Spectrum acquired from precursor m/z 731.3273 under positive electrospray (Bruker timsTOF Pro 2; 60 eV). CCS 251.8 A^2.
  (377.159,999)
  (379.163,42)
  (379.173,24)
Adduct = [2M+Na]+
Neutral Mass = 354.1692
Formula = C19H22N4O3
Fragments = 377.159 C19H22N4NaO3+
